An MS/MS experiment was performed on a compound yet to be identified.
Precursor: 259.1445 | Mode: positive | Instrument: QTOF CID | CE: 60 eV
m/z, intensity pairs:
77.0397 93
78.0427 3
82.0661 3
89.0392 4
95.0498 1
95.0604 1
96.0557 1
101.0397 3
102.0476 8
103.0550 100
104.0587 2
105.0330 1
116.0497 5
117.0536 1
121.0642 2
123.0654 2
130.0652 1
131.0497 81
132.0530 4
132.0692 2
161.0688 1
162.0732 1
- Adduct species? [M+H]+
- Enter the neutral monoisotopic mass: 258.1368
- For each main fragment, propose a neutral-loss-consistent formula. 131.0497 C9H7O+, 116.0497 C8H6N+, 103.0550 C8H7+, 102.0476 C8H6+, 77.0397 C6H5+
- Which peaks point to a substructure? 77.0397 = phenyl
- Which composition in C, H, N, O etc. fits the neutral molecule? C15H18N2O2
- Which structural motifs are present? amide, tertiary amine, benzene ring, pyrrolidine, furan
- Translate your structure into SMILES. CC1CN(Cc2coc3ccccc23)CC1C(N)=O
- What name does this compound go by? (3S,4S)-1-[(1-benzofuran-3-yl)methyl]-4-methylpyrrolidine-3-carboxamide
